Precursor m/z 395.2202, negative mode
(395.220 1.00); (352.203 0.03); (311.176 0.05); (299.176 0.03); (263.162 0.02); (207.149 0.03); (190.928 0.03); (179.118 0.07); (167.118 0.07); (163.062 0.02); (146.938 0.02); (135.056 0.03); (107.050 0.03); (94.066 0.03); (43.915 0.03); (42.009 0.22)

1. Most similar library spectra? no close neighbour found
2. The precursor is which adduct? [M-H]-
3. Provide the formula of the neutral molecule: C21H28N6O2
4. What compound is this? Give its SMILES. O=C(NC1CCN(C(=O)CCc2ccccc2)CC1)C1CCc2nnnn2CC1
5. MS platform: Orbitrap ID-X
6. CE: NCE 20/45/60 merged
